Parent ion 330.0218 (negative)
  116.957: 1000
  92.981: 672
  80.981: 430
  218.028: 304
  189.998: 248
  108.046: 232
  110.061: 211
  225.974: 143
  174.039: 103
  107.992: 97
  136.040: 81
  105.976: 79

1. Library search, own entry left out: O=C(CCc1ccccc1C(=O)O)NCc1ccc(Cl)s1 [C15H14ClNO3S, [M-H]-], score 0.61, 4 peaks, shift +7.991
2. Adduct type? [M-H]-
3. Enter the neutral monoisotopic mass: 331.0281
4. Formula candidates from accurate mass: C13H12Cl2FN3O2 (0.0 ppm), C8H11F2N3O7S (+1.5 ppm), C13H14ClNO5S (+2.9 ppm), C11H16ClF2NO2S2 (+3.5 ppm), C14H9N3O5S (+8.4 ppm); 90 CHNOPSFCl formulas within 10 ppm
5. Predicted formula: C13H14ClNO5S
6. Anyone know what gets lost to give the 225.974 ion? C4H8O3
7. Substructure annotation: carboxylic acid, ester, amide, methoxy, thiophene, aryl chloride
8. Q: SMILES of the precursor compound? COC(=O)C(NC(=O)c1ccc(Cl)s1)C1CC(C(=O)O)C1
9. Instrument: Bruker timsTOF Pro 2
10. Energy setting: 40 eV
11. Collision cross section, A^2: 175.3
